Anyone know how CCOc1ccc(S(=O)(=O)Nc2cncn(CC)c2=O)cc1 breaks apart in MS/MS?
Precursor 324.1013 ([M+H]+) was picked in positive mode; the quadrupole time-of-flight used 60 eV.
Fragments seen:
mass: 68.0378 RelativeIntensity: 4 assignment: C3H4N2+, mass: 77.0393 RelativeIntensity: 9 assignment: C6H5+, mass: 81.0338 RelativeIntensity: 3, mass: 83.0488 RelativeIntensity: 100, mass: 84.0327 RelativeIntensity: 33, mass: 91.0546 RelativeIntensity: 3 assignment: C7H7+, mass: 94.0407 RelativeIntensity: 10 assignment: C4H4N3+, mass: 95.0484 RelativeIntensity: 13 assignment: C6H7O+, mass: 96.0561 RelativeIntensity: 11 assignment: C4H6N3+, mass: 109.0293 RelativeIntensity: 9,
mass: 110.0719 RelativeIntensity: 4 assignment: C5H8N3+, mass: 111.0430 RelativeIntensity: 6, mass: 112.0638 RelativeIntensity: 22, mass: 139.0741 RelativeIntensity: 13, mass: 141.0010 RelativeIntensity: 9 assignment: C6H5O2S+
